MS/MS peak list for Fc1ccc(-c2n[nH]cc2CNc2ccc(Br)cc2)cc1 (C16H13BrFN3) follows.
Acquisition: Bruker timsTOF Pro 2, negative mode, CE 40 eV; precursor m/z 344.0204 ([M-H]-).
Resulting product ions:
Strong: [78.9192 [Br-] 169.9612 [C6H5BrN-]]
Medium: [264.0945 [C16H11FN3-]]
CCS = 175.7
